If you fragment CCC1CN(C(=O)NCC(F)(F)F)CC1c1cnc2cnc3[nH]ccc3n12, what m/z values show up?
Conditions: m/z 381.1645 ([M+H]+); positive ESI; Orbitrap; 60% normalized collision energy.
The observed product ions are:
mz: 159.0665, int: 10; mz: 171.0664, int: 12; mz: 172.0743, int: 4; mz: 185.0821, int: 37; mz: 200.0930, int: 4; mz: 213.1134, int: 100; mz: 227.1290, int: 16; mz: 256.1552, int: 42
